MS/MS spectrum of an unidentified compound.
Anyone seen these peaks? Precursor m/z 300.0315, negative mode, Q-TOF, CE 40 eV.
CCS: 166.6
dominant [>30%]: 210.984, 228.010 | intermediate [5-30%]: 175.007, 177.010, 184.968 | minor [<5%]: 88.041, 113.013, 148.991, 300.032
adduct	[M-H]-
neutral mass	301.0385
precursor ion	C12H12Cl2N3O2-
fragments	228.010 C9H8Cl2N3-; 210.984 C9H5Cl2N2-; 184.968 C7H3Cl2N2-; 175.007 C9H4ClN2-; 148.991 C7H2ClN2-; 88.041 C3H6NO2-
formula	C12H13Cl2N3O2
rdbe	7
groups	amide; methoxy; benzene ring; imidazole; aryl chloride
smiles	COCC(=O)NC(C)c1nc2cc(Cl)c(Cl)cc2[nH]1
